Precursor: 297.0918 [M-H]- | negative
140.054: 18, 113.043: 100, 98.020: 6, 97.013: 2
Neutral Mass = 298.0987
Formula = C13H18N2O4S
Precursor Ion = C13H17N2O4S-
Fragments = 140.054 C7H10NS-
Smiles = CC(C)(C)c1ncsc1C(=O)N1CCOC(C(=O)O)C1
Instrument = Bruker timsTOF Pro 2
Collision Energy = 40 eV
Ccs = 167.4
